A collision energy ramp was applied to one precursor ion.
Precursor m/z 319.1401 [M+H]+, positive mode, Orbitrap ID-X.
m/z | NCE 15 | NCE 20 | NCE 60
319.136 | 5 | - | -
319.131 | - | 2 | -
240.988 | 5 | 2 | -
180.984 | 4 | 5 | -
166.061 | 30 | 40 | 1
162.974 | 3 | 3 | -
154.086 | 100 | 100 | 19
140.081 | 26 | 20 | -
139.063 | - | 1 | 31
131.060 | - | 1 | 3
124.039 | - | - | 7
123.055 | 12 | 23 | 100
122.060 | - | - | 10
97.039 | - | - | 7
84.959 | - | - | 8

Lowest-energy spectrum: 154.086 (C8H12NO2+) on top. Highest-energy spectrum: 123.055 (C6H7N2O+) on top.
- Annotate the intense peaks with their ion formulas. 166.061 C7H8N3O2+, 154.086 C8H12NO2+, 140.081 C6H10N3O+, 139.063 C7H9NO2+, 123.055 C6H7N2O+, 122.060 C7H8NO+
- What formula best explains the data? C15H18N4O4
- What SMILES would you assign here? COc1ccc(NC(=O)NCCn2ncccc2=O)c(OC)c1
